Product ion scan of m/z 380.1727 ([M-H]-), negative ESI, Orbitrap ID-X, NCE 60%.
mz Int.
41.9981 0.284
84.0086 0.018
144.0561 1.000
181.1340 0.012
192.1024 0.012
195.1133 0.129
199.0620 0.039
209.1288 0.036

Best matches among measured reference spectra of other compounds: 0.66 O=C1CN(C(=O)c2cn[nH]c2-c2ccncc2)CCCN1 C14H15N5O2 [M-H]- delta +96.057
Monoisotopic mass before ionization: 381.1801
Candidate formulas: C20H23N5O3 (-0.3 ppm), C11H25FN9O3P (-0.6 ppm), C15H26F3N5OS (-2.7 ppm); 29 CHNOPSFCl formulas within 5 ppm
Q: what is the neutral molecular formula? C20H23N5O3
Detected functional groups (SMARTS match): amide; imide; urea; benzene ring
Structure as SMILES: CC1CC(C)CC2(C1)NC(=O)N(CC(=O)Nc1ccc3nccnc3c1)C2=O
